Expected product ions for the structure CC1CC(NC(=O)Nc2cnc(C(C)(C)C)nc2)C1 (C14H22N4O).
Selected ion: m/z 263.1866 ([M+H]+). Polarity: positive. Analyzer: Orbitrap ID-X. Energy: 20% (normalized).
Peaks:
86.096 : 0.078 (C5H12N+); 152.118 : 0.069 (C8H14N3+); 178.098 : 0.799 (C9H12N3O+); 263.187 : 1.000 (C14H23N4O+)
